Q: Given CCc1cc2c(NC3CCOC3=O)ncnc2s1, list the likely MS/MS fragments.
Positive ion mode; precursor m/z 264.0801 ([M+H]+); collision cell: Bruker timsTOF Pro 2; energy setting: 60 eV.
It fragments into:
moz = { 137.0171, 148.0105, 149.0188, 150.0248, 163.0329, 164.0377, 176.0321, 179.0642, 190.0438, 191.0525, 202.0437 };
I = { 808, 272, 232, 999, 414, 604, 211, 227, 527, 384, 297 };
annotation = ["C6H5N2S+", "C7H4N2S+", "C7H5N2S+", "C7H6N2S+", "C8H7N2S+", "", "", "", "C9H8N3S+", "", "C10H8N3S+"]
CCS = 161.1
